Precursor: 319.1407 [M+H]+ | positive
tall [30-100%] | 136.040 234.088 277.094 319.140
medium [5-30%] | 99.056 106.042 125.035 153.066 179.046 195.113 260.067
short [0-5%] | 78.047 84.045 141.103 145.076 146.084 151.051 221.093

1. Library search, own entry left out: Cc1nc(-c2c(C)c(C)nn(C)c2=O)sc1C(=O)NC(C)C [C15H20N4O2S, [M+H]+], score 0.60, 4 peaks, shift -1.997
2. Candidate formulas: C15H18N4O4 (+1.9 ppm), C16H14N8 (-2.3 ppm), C11H23FO9 (+2.6 ppm), C15H26O3S2 (+3.4 ppm), C13H17F3N4O2 (+9.6 ppm); 43 CHNOPSFCl formulas within 10 ppm
3. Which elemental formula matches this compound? C15H18N4O4
4. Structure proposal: Cc1cc(NC(=O)N(Cc2ccc([N+](=O)[O-])cc2)C(C)C)no1
5. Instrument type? Bruker timsTOF Pro 2
6. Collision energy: 20 eV
7. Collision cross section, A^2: 176.0
